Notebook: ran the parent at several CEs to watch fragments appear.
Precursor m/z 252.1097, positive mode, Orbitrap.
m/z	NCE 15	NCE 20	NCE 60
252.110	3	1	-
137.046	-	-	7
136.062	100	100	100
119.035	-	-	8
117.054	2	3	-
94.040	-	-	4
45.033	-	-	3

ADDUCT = [M+H]+
FRAGMENTS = 136.062 C5H6N5+
FORMULA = C10H13N5O3
NP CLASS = Carbohydrates > Nucleosides
SMILES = Nc1ncnc2c1ncn2C1CC(O)C(CO)O1
NAME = 2'-deoxyadenosine
REPORTED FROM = Homo sapiens, Escherichia coli, Ctenodiscus crispatus
